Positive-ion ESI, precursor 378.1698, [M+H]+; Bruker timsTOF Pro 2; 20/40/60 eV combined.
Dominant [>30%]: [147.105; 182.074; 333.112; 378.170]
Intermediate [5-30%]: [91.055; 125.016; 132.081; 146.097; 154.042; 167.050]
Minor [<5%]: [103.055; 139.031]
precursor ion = C18H25ClN5O2+
fragments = 333.112 C16H18ClN4O2+; 182.074 C10H13ClN+; 147.105 C10H13N+
neutral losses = C2H7N (dimethylamine or ethylamine) to 333.112
formula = C18H24ClN5O2
groups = amide; tertiary amine; benzene ring; aryl chloride
name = N-[1-(4-chlorophenyl)-2-(dimethylamino)ethyl]-1-(oxan-4-yl)-1H-1,2,3-triazole-4-carboxamide
smiles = c1(C(=O)NC(CN(C)C)c2ccc(Cl)cc2)cn(C2CCOCC2)nn1
